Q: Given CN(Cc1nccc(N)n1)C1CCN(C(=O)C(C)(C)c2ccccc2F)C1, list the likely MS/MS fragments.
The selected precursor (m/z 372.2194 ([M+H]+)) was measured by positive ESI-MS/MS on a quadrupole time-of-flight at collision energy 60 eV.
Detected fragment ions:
83.029	3
96.056	8
109.045	100
110.097	5
115.054	2
123.066	2
137.077	26
139.098	2
